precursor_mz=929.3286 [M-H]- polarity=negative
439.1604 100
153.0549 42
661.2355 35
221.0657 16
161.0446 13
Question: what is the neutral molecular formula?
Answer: C42H58O23
Question: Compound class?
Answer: Organic oxygen compounds > Organooxygen compounds
Question: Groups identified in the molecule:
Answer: ester, alcohol, glycoside, benzene ring
Question: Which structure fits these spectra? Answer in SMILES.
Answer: CC(=O)OCC1OC(OC(CC(=O)OCc2ccc(OC3OC(CO)C(O)C(O)C3O)cc2)(CC(C)C)C(=O)OCc2ccc(OC3OC(CO)C(O)C(O)C3O)cc2)C(O)C(O)C1O
Question: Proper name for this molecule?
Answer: Gymnoside III
Question: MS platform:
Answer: Orbitrap ID-X
Question: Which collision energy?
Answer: NCE 20%
